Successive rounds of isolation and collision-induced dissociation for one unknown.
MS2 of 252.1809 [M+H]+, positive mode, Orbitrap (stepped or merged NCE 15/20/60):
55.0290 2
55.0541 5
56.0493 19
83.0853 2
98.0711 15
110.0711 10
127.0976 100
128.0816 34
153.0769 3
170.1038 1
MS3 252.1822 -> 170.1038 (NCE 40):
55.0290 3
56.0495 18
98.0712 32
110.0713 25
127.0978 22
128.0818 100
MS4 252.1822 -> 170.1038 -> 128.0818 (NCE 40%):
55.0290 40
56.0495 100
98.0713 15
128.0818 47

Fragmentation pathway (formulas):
C12H22N5O+ -(C6H10)-> C6H12N5O+ -(CH2N2)-> C5H10N3O+
Q: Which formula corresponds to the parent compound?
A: C12H21N5O
Q: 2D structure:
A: CCc1n[nH]c(CNC(=O)NC2(C)CCCC2)n1
